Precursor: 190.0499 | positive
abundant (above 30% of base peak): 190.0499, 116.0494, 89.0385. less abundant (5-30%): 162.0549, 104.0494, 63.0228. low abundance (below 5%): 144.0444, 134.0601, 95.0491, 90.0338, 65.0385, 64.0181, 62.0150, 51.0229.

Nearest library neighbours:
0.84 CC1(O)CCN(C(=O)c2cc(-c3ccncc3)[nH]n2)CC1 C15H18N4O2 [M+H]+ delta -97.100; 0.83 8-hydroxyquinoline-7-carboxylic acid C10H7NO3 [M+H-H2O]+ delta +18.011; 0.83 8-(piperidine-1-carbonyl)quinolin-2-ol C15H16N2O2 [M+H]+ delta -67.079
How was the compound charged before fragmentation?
[M+H]+
Provide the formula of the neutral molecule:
C10H7NO3
Q: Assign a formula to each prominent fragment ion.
162.0549 C9H8NO2+, 144.0444 C9H6NO+, 116.0494 C8H6N+
How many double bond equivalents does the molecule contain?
8
Annotation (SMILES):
c1cccc(-c2nc(C(=O)O)co2)c1
Instrument:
Orbitrap ID-X, MSn scans merged into one pseudo-MS2
Energy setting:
merged NCE 20/40/45/60
